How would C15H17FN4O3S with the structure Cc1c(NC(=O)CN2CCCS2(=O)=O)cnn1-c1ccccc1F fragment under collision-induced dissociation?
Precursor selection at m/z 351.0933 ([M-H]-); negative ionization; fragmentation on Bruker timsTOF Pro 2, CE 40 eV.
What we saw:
TALL (over 30%): 90.986, 120.012, 196.052, 247.100, 259.101
MEDIUM (5 to 30%): 63.963, 91.981, 98.007, 120.025, 141.045, 143.062, 163.068, 189.047, 190.079, 198.067, 216.058
Ion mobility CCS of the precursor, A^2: 184.4
